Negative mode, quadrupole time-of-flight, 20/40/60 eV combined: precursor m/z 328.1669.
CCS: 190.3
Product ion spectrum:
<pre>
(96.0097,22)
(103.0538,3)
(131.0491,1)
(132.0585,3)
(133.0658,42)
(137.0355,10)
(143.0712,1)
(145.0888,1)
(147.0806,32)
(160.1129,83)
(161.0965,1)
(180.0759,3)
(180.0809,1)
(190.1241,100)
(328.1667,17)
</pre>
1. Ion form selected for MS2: [M-H]-
2. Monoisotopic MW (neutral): 329.1739
3. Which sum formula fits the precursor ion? C18H22N3O3-
4. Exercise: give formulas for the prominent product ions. 190.1241 C12H16NO-; 160.1129 C11H14N-; 147.0806 C10H11O-; 137.0355 C6H5N2O2-; 133.0658 C9H9O-; 132.0585 C7H6N3-; 96.0097 C4H2NO2-
5. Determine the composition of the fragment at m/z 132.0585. C7H6N3-
6. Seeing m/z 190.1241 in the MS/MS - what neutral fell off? C6H6N2O2
7. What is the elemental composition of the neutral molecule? C18H23N3O3
8. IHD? 9
9. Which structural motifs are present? urea; benzene ring; morpholine
10. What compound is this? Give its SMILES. n1oc(CNC(=O)N2CCOC(c3ccc(CC)cc3)C2)cc1C
11. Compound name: 2-(4-ethylphenyl)-N-[(3-methyl-1,2-oxazol-5-yl)methyl]morpholine-4-carboxamide
